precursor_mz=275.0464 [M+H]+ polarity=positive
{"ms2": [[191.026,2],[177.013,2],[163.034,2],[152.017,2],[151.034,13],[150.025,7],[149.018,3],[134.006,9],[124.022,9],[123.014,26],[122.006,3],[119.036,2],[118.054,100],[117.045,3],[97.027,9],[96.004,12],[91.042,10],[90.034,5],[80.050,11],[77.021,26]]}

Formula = C11H9F3N2OS
Fragments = 150.025 C7H6N2S+; 97.027 C3H4F3+; 77.021 C3H3F2+
Smiles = O=C(CCC(F)(F)F)Nc1ccc2sncc2c1
Instrument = Bruker timsTOF Pro 2
Collision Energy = 60 eV
Ccs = 161.0
